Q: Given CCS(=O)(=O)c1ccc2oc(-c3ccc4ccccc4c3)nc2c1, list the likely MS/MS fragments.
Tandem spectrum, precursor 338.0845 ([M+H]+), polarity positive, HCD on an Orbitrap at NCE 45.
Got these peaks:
n	mass	Relative	label
1	70.0649	100
2	86.0962	24
3	110.0712	24
4	120.0806	21
5	245.0841	1000	C17H11NO+
6	246.0919	25	C17H12NO+
7	277.0743	185
8	310.0544	213	C17H12NO3S+
9	338.0857	118	C19H16NO3S+
